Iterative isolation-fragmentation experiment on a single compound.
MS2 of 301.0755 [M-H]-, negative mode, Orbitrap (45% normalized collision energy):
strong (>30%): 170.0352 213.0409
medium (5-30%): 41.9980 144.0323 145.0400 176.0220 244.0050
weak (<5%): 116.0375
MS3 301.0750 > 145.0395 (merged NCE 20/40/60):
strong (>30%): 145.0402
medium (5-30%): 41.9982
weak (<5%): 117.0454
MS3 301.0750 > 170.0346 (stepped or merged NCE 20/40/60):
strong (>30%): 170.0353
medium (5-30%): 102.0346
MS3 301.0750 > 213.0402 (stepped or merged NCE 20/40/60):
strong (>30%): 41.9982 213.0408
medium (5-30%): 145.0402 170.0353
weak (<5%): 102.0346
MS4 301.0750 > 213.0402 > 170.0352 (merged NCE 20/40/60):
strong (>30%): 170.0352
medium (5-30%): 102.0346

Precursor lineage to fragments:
C14H13N4O2S- -(C4H8S)-> C10H5N4O2- -(CHNO)-> C9H4N3O-
Formula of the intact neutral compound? C14H14N4O2S. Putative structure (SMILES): CCCCSc1nc(=O)c2nc3ccccc3c(=O)n2[nH]1.
